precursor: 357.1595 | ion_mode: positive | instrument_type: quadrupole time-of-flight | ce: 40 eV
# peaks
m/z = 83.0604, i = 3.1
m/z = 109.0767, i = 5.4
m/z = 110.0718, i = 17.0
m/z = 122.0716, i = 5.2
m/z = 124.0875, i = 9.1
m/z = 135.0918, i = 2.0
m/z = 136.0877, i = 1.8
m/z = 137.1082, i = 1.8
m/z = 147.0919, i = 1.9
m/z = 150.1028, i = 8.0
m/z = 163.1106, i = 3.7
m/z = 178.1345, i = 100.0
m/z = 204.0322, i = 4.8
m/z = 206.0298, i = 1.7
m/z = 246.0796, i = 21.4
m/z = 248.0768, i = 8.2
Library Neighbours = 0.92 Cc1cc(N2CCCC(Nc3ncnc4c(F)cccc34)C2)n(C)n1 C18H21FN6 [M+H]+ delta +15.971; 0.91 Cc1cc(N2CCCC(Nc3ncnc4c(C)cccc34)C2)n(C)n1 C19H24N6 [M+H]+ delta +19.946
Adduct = [M+H]+
Formula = C18H21ClN6
Precursor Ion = C18H22ClN6+
Fragments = 246.0796 C13H13ClN3+; 204.0322 C10H7ClN3+; 178.1345 C10H16N3+; 150.1028 C8H12N3+; 124.0875 C6H10N3+; 122.0716 C6H8N3+; 110.0718 C5H8N3+; 109.0767 C6H9N2+
Smiles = Cc1cc(N2CCCC(Nc3ncnc4cc(Cl)ccc34)C2)n(C)n1
